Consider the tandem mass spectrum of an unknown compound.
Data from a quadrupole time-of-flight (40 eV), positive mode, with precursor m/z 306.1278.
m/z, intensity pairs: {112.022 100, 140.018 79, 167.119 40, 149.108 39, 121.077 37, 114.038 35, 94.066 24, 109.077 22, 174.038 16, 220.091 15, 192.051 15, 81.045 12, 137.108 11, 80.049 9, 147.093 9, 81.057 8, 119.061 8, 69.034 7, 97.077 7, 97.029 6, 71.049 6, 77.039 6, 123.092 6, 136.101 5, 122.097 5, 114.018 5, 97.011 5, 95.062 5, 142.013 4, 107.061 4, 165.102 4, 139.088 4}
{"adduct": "[M+H]+", "formula": "C15H19N3O2S", "groups": "amide, thiophene, pyrazole", "smiles": "n1(CC)cc(C2OCCC2C(=O)Nc2cscc2C)cn1"}
